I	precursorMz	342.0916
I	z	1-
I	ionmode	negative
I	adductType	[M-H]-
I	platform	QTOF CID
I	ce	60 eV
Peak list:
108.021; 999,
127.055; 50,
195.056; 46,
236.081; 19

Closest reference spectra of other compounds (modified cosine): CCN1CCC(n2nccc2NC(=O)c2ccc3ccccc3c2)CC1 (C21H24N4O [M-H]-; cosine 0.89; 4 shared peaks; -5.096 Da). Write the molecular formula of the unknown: C17H17N3O3S. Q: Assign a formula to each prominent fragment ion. 127.055 C10H7-; 108.021 C4H2N3O-. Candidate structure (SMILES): CS(=O)(=O)CCn1ccc(NC(=O)c2ccc3ccccc3c2)n1. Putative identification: N-[1-(2-methanesulfonylethyl)-1H-pyrazol-3-yl]naphthalene-2-carboxamide.
